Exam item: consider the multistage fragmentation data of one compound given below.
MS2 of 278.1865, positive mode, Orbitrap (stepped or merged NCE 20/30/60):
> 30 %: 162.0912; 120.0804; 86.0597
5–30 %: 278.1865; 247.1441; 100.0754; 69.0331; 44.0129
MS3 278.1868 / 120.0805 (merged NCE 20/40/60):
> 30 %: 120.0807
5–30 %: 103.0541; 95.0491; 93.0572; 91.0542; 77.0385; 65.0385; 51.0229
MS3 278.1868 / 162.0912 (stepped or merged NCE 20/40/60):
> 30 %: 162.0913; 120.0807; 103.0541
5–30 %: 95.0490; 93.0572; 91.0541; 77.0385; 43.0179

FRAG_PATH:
C15H24N3O2+, minus C7H14N2O2 gives C8H10N+
C15H24N3O2+, minus C5H12N2O gives C10H12NO+
- How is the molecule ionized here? [M+H]+
- Based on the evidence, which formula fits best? C15H23N3O2
- Canonical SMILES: CNCCCC(=O)NC(C)c1cccc(NC(C)=O)c1
